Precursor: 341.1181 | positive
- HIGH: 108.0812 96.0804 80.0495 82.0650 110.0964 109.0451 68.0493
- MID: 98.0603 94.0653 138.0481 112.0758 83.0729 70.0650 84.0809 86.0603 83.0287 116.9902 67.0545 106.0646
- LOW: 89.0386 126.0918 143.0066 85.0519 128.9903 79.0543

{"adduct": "[M+H]+", "candidate_formulas": "C18H19F3OS (-0.1 ppm), C11H19F2N4O4P (-1.1 ppm), C15H18ClFN4O2 (+1.7 ppm), C15H27Cl2O2P (-5.1 ppm), C11H14ClFN10 (+9.6 ppm); 81 CHNOPSFCl formulas within 10 ppm", "formula": "C15H18ClFN4O2", "precursor_ion": "C15H19ClFN4O2+", "diagnostic_ions": "109.0451 = fluorobenzyl, 70.0650 = pyrrolinium (proline/pyrrolidine immonium)", "smiles": "OC1(Cn2ccnn2)CCN(CCOc2ccc(F)cc2Cl)C1", "instrument": "Bruker timsTOF Pro 2", "collision_energy": "60 eV", "ccs": "173.8"}
